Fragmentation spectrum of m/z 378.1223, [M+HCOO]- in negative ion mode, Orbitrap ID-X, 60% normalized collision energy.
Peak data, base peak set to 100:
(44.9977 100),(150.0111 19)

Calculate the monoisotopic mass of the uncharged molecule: 333.1244. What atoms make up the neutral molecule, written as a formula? C17H20ClN3O2. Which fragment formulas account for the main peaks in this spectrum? 150.0111 C8H5ClN-. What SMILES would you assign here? NC(=O)C1CCCN(C(=O)CCn2ccc3cc(Cl)ccc32)C1.
